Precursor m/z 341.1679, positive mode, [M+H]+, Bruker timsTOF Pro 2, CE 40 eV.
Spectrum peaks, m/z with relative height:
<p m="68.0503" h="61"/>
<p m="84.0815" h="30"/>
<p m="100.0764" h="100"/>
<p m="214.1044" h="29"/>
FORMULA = C17H22F2N2O3
NAME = 4-(2,4-difluorophenoxy)-1-[(2S,4S)-4-methoxypyrrolidine-2-carbonyl]piperidine
SMILES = COC1CNC(C(=O)N2CCC(Oc3ccc(F)cc3F)CC2)C1
